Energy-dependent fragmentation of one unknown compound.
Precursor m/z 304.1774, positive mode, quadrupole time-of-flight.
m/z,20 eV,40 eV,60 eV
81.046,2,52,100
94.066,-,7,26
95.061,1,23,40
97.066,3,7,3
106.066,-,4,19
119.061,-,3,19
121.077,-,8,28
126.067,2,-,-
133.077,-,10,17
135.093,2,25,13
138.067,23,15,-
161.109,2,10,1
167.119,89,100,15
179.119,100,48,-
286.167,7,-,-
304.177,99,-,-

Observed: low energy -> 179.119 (C10H15N2O+) base peak; high energy -> 81.046 (C4H5N2+) base peak.
{"adduct": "[M+H]+", "fragments": "179.119 C10H15N2O+, 167.119 C9H15N2O+, 161.109 C10H13N2+, 138.067 C6H8N3O+, 135.093 C8H11N2+, 133.077 C8H9N2+, 121.077 C7H9N2+, 119.061 C7H7N2+", "formula": "C15H21N5O2", "smiles": "Cn1nccc1C1OCCCC1CNC(=O)Cn1cccn1"}
